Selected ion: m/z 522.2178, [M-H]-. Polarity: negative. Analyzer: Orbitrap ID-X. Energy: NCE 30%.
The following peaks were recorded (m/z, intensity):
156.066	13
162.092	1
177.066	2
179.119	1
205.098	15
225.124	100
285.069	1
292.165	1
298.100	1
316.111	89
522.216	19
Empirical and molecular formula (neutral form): C27H33N5O4S. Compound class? Amino acids, peptides, and analogues. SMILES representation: Cc1ncsc1-c1ccc(CNC(=O)C2CC(O)CN2C(=O)C(NC(=O)C2(C#N)CC2)C(C)(C)C)cc1.
